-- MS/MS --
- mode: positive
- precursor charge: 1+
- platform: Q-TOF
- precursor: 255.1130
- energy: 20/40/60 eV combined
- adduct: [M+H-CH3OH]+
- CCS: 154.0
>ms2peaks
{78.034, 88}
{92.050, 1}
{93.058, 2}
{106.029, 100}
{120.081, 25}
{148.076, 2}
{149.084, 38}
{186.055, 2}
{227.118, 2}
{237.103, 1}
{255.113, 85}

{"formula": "C16H18N2O3", "smiles": "COCc1ccc(C2CCCN2C(=O)c2cccnc2)o1", "name": "3-{2-[5-(methoxymethyl)furan-2-yl]pyrrolidine-1-carbonyl}pyridine"}
